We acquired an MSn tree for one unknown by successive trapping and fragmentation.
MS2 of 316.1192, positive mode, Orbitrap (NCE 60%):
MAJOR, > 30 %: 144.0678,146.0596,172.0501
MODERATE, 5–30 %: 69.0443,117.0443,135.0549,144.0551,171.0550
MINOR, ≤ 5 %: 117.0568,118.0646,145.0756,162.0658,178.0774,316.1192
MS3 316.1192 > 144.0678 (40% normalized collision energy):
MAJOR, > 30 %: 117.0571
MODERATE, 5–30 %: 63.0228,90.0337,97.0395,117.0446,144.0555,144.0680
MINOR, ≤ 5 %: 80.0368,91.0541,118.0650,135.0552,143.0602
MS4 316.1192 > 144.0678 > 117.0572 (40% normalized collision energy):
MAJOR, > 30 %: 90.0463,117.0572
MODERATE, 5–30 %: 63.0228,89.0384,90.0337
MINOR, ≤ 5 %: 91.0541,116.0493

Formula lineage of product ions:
C18H14N5O+ -(C9H6N3O)-> C9H8N2+ -(CHN)-> C8H7N+
{"adduct": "[M+H]+", "formula": "C18H13N5O", "name": "6-(1H-pyrazol-1-yl)-N-(5-quinolinyl)nicotinamide", "smiles": "O=C(Nc1cccc2ncccc12)c1ccc(-n2cccn2)nc1"}
